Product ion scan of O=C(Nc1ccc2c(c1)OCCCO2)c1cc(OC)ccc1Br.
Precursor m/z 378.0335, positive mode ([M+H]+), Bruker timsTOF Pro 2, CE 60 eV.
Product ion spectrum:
78.0467 <100> / 169.9367 <85> / 184.9601 <60> / 212.9551 <48> / 154.9496 <48> / 77.0389 <33> / 107.0498 <32> / 135.0452 <26> / 92.0262 <9> / 156.9652 <6>
